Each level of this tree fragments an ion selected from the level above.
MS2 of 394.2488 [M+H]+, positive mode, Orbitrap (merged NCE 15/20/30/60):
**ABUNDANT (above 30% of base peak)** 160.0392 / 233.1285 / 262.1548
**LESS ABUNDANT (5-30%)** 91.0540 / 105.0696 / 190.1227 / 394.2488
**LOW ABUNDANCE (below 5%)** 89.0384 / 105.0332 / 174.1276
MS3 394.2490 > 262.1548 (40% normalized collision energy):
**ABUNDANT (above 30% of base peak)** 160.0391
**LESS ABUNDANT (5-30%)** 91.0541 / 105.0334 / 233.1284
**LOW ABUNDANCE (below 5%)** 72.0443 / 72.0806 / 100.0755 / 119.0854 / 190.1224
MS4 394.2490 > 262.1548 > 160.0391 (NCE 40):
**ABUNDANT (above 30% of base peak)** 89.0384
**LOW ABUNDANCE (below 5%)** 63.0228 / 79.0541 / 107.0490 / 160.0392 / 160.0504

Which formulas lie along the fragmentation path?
C24H32N3O2+ -(C10H12)-> C14H20N3O2+ -(C5H14N2)-> C9H6NO2+
Molecular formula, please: C24H31N3O2. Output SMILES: CCN(CC)C(=O)c1ccc(CNC(=O)N2CC(C)(C)C2c2ccccc2)cc1.
